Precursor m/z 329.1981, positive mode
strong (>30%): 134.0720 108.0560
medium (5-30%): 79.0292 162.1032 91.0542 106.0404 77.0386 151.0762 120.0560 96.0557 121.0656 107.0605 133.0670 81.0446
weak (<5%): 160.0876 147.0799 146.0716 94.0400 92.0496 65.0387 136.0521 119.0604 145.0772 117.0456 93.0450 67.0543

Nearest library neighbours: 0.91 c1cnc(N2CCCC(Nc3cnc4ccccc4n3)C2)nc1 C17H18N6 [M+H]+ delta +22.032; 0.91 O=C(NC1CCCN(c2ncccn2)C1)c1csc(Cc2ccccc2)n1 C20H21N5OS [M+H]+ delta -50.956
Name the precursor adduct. [M+H]+
What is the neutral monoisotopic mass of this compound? 328.1899
Write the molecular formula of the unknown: C18H24N4O2
Any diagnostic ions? 91.0542 = benzyl/tropylium, 77.0386 = phenyl
Groups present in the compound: methoxy; secondary amine; benzene ring; piperidine; pyrimidine
Compound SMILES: COc1cc(CNC2CCCN(c3ncccn3)C2)cc(OC)c1
Instrument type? Bruker timsTOF Pro 2
Energy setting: 60 eV
CCS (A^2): 179.2
